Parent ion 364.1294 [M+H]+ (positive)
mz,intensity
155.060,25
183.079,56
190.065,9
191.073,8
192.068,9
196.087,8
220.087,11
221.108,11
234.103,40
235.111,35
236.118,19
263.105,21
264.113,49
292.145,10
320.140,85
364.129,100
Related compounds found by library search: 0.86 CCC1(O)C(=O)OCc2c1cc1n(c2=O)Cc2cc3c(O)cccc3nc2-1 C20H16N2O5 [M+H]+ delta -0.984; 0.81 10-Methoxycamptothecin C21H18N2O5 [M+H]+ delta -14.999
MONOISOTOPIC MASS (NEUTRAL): 363.1219
Formula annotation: C20H17N3O4
Class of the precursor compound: Alkaloids and derivatives / Camptothecins
Functional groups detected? lactone, alcohol, aniline nitrogen, benzene ring, pyridine
Structure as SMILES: CCC1(O)C(=O)OCc2c1cc1n(c2=O)Cc2cc3c(N)cccc3nc2-1
What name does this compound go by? 9-Aminocamptothecin
Instrument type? Orbitrap ID-X, MSn scans merged into one pseudo-MS2
Which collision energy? NCE 20/40/45/60 merged
